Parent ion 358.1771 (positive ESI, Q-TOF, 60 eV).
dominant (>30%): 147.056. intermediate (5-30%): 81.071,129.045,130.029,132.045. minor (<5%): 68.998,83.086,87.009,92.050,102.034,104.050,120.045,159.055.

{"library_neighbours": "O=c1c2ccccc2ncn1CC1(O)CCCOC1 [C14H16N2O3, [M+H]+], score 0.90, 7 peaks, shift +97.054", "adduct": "[M+H]+", "neutral_mass": "357.1689", "candidate_formulas": "C10H25FN7O4P (+2.4 ppm), C19H23N3O4 (+2.7 ppm), C14H21F2N7O2 (-7.4 ppm), C15H25FN5O2P (-8.9 ppm), C13H28FN3O5S (-9.9 ppm); 53 CHNOPSFCl formulas within 10 ppm", "formula": "C19H23N3O4", "fragments": "147.056 C8H7N2O+, 130.029 C8H4NO+, 129.045 C8H5N2+, 120.045 C7H6NO+, 81.071 C6H9+", "groups": "carboxylic acid; amide; benzene ring; pyrimidine", "name": "2-cyclopentyl-2-{ethyl[(4-oxo-3,4-dihydroquinazolin-2-yl)methyl]carbamoyl}acetic acid", "smiles": "CCN(Cc1nc2ccccc2c(=O)[nH]1)C(=O)C(C(=O)O)C1CCCC1"}
